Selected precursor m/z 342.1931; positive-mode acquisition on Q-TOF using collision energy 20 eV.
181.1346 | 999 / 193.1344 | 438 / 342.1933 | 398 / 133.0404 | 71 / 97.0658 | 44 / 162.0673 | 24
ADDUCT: [M+H]+
CANDIDATE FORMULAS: C18H23N5O2 (+1.9 ppm), C13H24ClN9 (+4.4 ppm), C12H25F2N5O4 (-4.8 ppm), C13H21F2N9 (-8.7 ppm), C11H28N5O5P (+8.8 ppm); 33 CHNOPSFCl formulas within 10 ppm
FORMULA: C18H23N5O2
FRAGMENTS: 193.1344 C11H17N2O+, 181.1346 C10H17N2O+, 133.0404 C7H5N2O+, 97.0658 C6H9O+
RDBE: 10
SMILES: CCn1nccc1C1OCCCC1CNC(=O)c1ccc(C#N)n1C
NAME: 5-cyano-N-{[(2R,3S)-2-(1-ethyl-1H-pyrazol-5-yl)oxan-3-yl]methyl}-1-methyl-1H-pyrrole-2-carboxamide
